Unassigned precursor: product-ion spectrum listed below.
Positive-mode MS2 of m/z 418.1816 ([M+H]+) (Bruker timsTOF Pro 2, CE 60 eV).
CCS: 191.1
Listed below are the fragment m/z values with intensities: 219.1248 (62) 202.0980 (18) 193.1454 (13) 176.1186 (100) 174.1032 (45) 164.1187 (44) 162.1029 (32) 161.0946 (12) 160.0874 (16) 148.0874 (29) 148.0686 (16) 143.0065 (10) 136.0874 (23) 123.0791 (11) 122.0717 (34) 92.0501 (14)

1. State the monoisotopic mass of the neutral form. 417.1732
2. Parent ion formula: C21H26ClFN5O+
3. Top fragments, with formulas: 219.1248 C11H15N4O+, 176.1186 C10H14N3+, 164.1187 C9H14N3+
4. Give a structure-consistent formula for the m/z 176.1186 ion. C10H14N3+
5. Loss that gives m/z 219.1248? C10H11ClFN
6. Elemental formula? C21H25ClFN5O
7. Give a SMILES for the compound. O=C(NCC1(c2ccc(F)cc2Cl)CC1)N1CCCC(c2n[nH]c(C3CC3)n2)C1
